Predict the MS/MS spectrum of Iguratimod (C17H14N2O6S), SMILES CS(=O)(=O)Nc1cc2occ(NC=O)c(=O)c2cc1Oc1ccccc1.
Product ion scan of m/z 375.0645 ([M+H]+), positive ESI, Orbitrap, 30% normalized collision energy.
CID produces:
strong (>30%): 268.0838 [C15H12N2O3+] 347.0690 [C16H15N2O5S+]
medium (5-30%): 267.0759 [C15H11N2O3+] 278.0680
weak (<5%): 183.0672 357.0533 [C17H13N2O5S+]
